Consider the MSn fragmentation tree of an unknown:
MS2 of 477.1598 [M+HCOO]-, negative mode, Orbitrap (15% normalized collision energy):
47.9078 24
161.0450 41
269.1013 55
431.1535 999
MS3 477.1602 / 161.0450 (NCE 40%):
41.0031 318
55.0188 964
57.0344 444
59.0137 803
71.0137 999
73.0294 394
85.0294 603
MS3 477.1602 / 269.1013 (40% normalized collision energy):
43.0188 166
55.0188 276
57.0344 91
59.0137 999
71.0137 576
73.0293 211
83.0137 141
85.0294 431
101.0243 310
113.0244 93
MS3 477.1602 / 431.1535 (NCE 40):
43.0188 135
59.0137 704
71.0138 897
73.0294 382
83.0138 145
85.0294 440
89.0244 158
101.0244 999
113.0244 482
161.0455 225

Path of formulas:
C20H29O13-, minus C14H20O8 gives C6H9O5-
C20H29O13-, minus C7H12O7 gives C13H17O6-
C20H29O13-, minus CH2O2 gives C19H27O11-
{"formula": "C19H28O11", "name": "Benzyl gentiobioside", "smiles": "OCC1OC(OCC2OC(OCc3ccccc3)C(O)C(O)C2O)C(O)C(O)C1O", "main_genus": "Prunus"}
